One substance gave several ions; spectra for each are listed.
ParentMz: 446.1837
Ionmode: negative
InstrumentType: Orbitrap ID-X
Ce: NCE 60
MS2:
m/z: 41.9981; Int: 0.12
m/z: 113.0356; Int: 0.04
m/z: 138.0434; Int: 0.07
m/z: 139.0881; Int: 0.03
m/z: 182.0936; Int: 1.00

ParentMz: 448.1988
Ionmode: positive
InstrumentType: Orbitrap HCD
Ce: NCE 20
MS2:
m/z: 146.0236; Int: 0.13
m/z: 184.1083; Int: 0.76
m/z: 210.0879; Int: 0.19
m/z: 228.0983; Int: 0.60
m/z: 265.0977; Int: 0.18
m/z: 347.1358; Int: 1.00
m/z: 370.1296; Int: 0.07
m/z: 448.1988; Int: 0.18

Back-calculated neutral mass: 447.1910 from 446.1837 as [M-H]-; 447.1915 from 448.1988 as [M+H]+.
Composition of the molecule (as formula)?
C24H25N5O4
Key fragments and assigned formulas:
from the [M-H]- precursor, 182.0936 C8H12N3O2-, 139.0881 C7H11N2O-, 138.0434 C6H6N2O2-, 113.0356 C4H5N2O2-, 41.9981 CNO-
Structure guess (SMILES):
CN1C(=O)NC2(CCN(C(=O)Nc3cccc(C(=O)N4CCc5ccccc54)c3)CC2)C1=O
